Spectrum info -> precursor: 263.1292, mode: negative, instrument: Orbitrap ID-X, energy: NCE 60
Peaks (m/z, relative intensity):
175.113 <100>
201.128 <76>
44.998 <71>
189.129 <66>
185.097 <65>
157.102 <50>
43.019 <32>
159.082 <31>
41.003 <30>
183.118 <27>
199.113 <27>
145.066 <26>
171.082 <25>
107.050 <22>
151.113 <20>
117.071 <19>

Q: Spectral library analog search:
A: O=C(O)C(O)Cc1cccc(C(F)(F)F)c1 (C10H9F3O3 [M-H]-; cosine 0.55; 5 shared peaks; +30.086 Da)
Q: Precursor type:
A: [M-H]-
Q: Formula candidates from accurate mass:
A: C15H20O4 (+1.2 ppm), C8H20N6O2S (-1.4 ppm), C13H22F2OS (+2.0 ppm), C12H21FO5 (-3.1 ppm), C16H16N4 (-3.9 ppm); 7 CHNOPSFCl formulas within 5 ppm
Q: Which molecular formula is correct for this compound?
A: C15H20O4
Q: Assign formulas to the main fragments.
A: 201.128 C14H17O-, 189.129 C13H17O-, 185.097 C13H13O-, 175.113 C12H15O-, 159.082 C11H11O-, 157.102 C12H13-, 44.998 CHO2-, 43.019 C2H3O-
Q: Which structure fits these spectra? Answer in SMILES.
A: C1C2=C(C)CC3=C(C(O)OC3=O)C(O)C2CC1(C)C
Q: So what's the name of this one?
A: Blennin B
Q: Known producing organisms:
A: Lactarius blennius
